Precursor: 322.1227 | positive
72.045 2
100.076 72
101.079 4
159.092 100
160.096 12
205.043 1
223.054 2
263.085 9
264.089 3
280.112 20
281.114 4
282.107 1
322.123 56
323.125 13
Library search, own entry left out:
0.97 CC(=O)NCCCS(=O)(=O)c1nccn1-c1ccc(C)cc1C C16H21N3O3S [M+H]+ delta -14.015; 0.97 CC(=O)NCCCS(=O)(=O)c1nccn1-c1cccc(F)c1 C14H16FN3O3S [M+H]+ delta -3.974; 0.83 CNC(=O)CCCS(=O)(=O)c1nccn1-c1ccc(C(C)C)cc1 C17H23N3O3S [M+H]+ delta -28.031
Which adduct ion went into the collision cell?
[M+H]+
Enter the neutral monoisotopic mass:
321.1147
Candidate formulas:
C15H19N3O3S (+2.2 ppm), C9H22Cl2FN5O2 (+6.1 ppm), C8H19F3N5O3P (-7.3 ppm), C12H23N3O3S2 (-8.3 ppm); 53 CHNOPSFCl formulas within 10 ppm
Elemental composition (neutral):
C15H19N3O3S
Interpreted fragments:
280.112 C13H18N3O2S+; 159.092 C10H11N2+; 100.076 C5H10NO+
What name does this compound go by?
N-(3-{[1-(2-methylphenyl)-1H-imidazol-2-yl]sulfonyl}propyl)acetamide
Annotation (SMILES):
CC(=O)NCCCS(=O)(=O)c1nccn1-c1ccccc1C
Instrument:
Bruker timsTOF Pro 2
Collision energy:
20 eV
Collision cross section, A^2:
168.4
